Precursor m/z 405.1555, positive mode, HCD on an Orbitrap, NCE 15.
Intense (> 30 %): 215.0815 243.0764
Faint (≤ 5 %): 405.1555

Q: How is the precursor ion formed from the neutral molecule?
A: [M+H]+
Q: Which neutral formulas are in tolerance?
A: C22H20N4O4 (-0.6 ppm), C9H22ClF5N8O2 (+1.9 ppm), C17H35Cl2O2PS (+2.4 ppm), C15H26ClN6O3P (-2.5 ppm), C16H29N4O2PS2 (+3.1 ppm); 75 CHNOPSFCl formulas within 5 ppm
Q: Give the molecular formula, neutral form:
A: C22H20N4O4
Q: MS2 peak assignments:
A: 215.0815 C12H11N2O2+
Q: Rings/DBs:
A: 15
Q: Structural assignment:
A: CCOc1ccc(-c2noc(Cn3nc(-c4cccc(OC)c4)ccc3=O)n2)cc1
Q: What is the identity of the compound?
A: 2-{[3-(4-ETHOXYPHENYL)-1,2,4-OXADIAZOL-5-YL]METHYL}-6-(3-METHOXYPHENYL)-2,3-DIHYDROPYRIDAZIN-3-ONE
